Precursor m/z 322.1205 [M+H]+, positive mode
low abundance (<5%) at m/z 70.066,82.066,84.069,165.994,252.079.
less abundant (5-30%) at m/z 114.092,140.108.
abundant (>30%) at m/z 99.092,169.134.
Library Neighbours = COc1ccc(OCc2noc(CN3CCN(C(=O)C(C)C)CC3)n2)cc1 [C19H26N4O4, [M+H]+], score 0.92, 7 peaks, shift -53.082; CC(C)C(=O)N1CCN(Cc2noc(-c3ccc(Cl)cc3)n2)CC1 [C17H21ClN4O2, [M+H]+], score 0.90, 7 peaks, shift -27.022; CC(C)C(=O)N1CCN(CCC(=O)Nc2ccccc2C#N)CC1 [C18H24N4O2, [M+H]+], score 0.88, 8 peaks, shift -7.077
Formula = C13H18F3N3OS
Fragments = 169.134 C9H17N2O+, 114.092 C6H12NO+, 99.092 C5H11N2+
Smiles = CC(C)C(=O)N1CCN(Cc2nc(C(F)(F)F)cs2)CC1
Name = 2-methyl-1-(4-{[4-(trifluoromethyl)-1,3-thiazol-2-yl]methyl}piperazin-1-yl)propan-1-one
Instrument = Bruker timsTOF Pro 2
Collision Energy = 40 eV
Ccs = 175.6
